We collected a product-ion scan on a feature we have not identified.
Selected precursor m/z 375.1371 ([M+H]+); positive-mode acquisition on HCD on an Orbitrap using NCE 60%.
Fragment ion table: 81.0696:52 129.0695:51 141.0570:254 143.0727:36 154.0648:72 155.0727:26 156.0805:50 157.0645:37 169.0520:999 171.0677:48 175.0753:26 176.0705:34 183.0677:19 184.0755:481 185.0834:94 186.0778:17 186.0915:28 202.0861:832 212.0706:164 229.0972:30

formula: C19H22N2O4S
smiles: COc1ccc(-c2cncc(C(=O)NCC3CCS(=O)(=O)CC3)c2)cc1
